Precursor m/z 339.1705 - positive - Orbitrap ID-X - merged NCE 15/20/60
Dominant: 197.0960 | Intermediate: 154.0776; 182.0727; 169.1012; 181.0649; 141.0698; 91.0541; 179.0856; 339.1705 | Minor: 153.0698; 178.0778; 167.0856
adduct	[M+H]+
formula	C20H22N2O3
smiles	c1ccc(CNC(=O)C2CCNC(=O)C2)c(Oc2ccc(C)cc2)c1
